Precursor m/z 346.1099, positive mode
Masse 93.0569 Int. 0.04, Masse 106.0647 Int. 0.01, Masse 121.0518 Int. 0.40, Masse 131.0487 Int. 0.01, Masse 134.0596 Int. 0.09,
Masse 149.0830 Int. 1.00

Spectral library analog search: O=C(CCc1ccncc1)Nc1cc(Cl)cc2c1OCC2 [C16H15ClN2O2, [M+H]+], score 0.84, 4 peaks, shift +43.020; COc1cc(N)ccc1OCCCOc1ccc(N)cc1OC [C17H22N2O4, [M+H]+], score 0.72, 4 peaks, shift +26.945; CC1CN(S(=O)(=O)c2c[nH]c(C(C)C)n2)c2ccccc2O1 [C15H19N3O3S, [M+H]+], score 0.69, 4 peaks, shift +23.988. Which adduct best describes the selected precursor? [M+H]+. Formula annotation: C18H19NO4S. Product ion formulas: 149.0830 C9H11NO+, 134.0596 C8H8NO+, 121.0518 C7H7NO+, 93.0569 C6H7N+. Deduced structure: O=S(=O)(Nc1cccc2c1OCCC2)c1ccc2c(c1)CCCO2. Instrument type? Orbitrap ID-X. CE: stepped or merged NCE 15/20/60.
